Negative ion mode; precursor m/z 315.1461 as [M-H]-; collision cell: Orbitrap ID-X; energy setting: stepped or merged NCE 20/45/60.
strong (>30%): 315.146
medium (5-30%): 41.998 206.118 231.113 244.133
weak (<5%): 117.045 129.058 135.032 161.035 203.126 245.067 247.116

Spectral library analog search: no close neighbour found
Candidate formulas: C16H20N4O3 (-0.5 ppm), C16H28O2S2 (+1.0 ppm), C12H24F3N2O2P (+2.0 ppm), C9H26ClN6O2P (-3.0 ppm), C15H24O7 (+3.7 ppm); 19 CHNOPSFCl formulas within 5 ppm
Provide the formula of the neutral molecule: C16H20N4O3
Ion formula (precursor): C16H19N4O3-
Assign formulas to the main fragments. 245.067 C11H9N4O3-, 206.118 C12H16NO2-, 129.058 C9H7N-, 41.998 CNO-
Class-specific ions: 41.998 = cyanate
Candidate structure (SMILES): c1cc(Nc2nc(=O)[nH]nc2C)ccc1C(=O)OCCCCC
